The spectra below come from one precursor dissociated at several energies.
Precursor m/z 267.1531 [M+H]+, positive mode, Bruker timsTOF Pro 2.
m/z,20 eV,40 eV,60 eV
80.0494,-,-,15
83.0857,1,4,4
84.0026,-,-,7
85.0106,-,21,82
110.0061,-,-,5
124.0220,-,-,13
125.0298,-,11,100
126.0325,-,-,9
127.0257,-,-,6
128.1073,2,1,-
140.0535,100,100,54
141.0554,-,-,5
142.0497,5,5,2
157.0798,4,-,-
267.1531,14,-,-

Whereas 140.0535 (C7H10NS+) is the most intense fragment under gentle conditions, 125.0298 (C6H7NS+) prevails under harsh ones.
Key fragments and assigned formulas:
140.0535 C7H10NS+, 125.0298 C6H7NS+, 124.0220 C6H6NS+, 80.0494 C5H6N+
Assigned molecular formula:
C14H22N2OS
Elucidated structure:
CCc1nc(C(C)NC(=O)CC2CCCC2)cs1
Title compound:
2-cyclopentyl-N-[1-(2-ethyl-1,3-thiazol-4-yl)ethyl]acetamide
